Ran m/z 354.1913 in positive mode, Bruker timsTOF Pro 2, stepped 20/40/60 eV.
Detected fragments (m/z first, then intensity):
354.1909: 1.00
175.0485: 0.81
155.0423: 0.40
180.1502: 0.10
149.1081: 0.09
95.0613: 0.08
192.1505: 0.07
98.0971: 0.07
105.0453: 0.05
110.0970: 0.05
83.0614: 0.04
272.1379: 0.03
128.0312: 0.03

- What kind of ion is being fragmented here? [M+H]+
- Composition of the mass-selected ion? C17H23F3N5+
- Assign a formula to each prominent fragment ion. 192.1505 C11H18N3+, 180.1502 C10H18N3+, 175.0485 C7H6F3N2+, 155.0423 C7H5F2N2+, 149.1081 C9H13N2+, 105.0453 C6H5N2+, 98.0971 C6H12N+, 95.0613 C5H7N2+
- Looking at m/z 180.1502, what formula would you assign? C10H18N3+
- Empirical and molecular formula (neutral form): C17H22F3N5
- double_bond_equivalents: 8
- Identify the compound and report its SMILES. CN1CCCC(CNc2ccnc(C(F)(F)F)c2)C1c1ccnn1C
